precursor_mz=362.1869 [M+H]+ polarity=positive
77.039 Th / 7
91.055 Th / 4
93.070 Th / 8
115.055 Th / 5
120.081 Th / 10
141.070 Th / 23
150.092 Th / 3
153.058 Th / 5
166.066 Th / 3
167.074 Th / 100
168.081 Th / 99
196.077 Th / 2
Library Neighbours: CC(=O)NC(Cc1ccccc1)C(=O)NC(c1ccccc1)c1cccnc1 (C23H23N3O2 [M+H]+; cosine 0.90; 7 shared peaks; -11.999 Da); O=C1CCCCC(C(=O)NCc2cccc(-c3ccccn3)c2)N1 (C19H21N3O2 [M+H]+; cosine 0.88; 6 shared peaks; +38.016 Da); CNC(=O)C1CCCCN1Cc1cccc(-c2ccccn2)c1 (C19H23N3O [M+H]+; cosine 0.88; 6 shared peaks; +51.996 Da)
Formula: C22H23N3O2
Diagnostic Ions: 77.039 = phenyl
Smiles: COc1c(C)cnc(CNC(=O)c2c3c(nc4ccccc24)CCC3)c1C
Instrument: Bruker timsTOF Pro 2
Collision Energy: 60 eV
Ccs: 193.7
